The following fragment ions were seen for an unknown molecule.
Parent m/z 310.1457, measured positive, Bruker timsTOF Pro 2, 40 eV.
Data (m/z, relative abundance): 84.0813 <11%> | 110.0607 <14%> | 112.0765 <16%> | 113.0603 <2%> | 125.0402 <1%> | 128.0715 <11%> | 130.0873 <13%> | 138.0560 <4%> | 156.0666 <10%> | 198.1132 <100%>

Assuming [M+H]+, subtracting the adduct gives 310.1457 - 1.0073 = 309.1384 Da for the neutral.
Taking C16H20FNO4 from the 29 candidates at 10 ppm (+2.5 ppm error, RDBE 7).
Which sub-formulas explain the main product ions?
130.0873 C6H12NO2+, loss of C10H9FO2
128.0715 C6H10NO2+, loss of C10H11FO2
112.0765 C6H10NO+, loss of C10H11FO3
84.0813 C5H10N+, loss of C11H11FO4; tetrahydropyridinium (piperidine type)
Which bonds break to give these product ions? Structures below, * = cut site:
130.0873 *N1CCC(C(=O)O)CC1
128.0715 *N1CCC(C(=O)O)CC1
84.0813 *C1CCN(*)CC1
The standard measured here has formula C16H20FNO4 and structure C1CN(C(=O)CCCOc2ccc(F)cc2)CCC1C(=O)O.
